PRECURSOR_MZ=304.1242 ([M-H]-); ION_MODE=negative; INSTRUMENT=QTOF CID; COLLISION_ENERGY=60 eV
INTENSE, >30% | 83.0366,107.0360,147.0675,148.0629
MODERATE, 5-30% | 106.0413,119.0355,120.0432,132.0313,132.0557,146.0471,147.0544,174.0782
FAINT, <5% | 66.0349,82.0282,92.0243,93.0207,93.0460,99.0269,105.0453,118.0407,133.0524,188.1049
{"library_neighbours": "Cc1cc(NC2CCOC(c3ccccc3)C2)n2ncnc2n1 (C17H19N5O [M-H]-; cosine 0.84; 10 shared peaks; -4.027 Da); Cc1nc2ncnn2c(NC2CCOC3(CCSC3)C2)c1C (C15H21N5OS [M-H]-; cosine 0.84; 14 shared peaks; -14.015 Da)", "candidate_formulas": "C14H19N5OS (+1.5 ppm), C9H14F3N9 (-3.1 ppm), C8H22Cl2FN7 (+5.6 ppm), C16H17F2N3O (-8.2 ppm); 27 CHNOPSFCl formulas within 10 ppm", "formula": "C14H19N5OS", "fragments": "174.0782 C8H8N5-; 148.0629 C6H6N5-; 147.0675 C7H7N4-; 146.0471 C6H4N5-; 132.0313 C5H2N5-", "smiles": "Cc1cc(NC2CCOC3(CCSC3)C2)n2ncnc2n1"}
